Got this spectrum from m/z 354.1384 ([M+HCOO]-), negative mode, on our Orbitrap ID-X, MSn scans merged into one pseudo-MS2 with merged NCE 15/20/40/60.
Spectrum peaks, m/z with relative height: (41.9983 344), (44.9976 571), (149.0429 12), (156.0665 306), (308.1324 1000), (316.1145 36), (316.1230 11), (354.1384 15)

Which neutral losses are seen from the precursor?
CH2O2 (formic acid from the adduct) to 308.1324
Anyone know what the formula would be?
C16H23NO3S
What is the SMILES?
O=C(NCC1(O)CCOCC1)C1(c2cccs2)CCCC1
